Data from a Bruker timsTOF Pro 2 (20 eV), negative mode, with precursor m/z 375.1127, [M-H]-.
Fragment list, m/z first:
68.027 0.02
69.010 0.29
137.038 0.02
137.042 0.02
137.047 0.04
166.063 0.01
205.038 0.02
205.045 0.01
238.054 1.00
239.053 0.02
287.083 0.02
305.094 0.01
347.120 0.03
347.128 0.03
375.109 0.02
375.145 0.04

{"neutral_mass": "376.1205", "formula": "C17H20N4O4S", "rdbe": "10", "groups": "amide, morpholine, thiophene", "smiles": "O=C(NCC(=O)N1CCOCC1c1ncon1)c1cc2c(s1)CCCC2"}
